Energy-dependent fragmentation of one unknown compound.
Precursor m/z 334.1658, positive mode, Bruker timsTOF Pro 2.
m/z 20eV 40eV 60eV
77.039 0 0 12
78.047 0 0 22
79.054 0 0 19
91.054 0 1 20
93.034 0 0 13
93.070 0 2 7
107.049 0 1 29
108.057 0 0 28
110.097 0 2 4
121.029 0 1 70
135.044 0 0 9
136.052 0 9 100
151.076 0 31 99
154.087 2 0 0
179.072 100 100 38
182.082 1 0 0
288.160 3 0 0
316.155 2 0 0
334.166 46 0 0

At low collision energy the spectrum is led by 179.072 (C10H11O3+); at high energy, 136.052 (C8H8O2+) takes over.
adduct	[M+H]+
fragments	179.072 C10H11O3+, 151.076 C9H11O2+, 136.052 C8H8O2+, 121.029 C7H5O2+, 108.057 C7H8O+, 107.049 C7H7O+, 93.034 C6H5O+, 91.054 C7H7+
formula	C18H23NO5
smiles	COc1cc(C)c(C(=O)N2CC3CCCC3(C(=O)O)C2)cc1OC
